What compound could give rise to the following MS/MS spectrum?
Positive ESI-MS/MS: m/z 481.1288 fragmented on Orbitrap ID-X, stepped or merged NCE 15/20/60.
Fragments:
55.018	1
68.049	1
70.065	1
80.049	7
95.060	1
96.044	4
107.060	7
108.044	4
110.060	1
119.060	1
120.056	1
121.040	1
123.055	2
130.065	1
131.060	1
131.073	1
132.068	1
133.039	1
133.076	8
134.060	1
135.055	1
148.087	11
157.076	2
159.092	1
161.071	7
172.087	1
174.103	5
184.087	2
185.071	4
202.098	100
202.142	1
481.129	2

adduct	[M+H]+
formula	C22H23ClF2N4O2S
smiles	Cc1nn(-c2ncccc2CO)cc1CN1CCC2(CC1)OCC(F)(F)c1cc(Cl)sc12
